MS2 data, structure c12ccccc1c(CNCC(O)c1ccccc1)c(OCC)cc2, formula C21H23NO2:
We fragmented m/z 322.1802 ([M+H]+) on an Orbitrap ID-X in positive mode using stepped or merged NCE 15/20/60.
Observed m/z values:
128.0617:0.04 <C10H8+>; 129.0694:0.35 <C10H9+>; 141.0695:0.21 <C11H9+>; 142.0773:0.06 <C11H10+>; 157.0644:0.29 <C11H9O+>; 157.1008:0.05 <C12H13+>; 170.0723:0.03 <C12H10O+>; 185.0959:1.00 <C13H13O+>
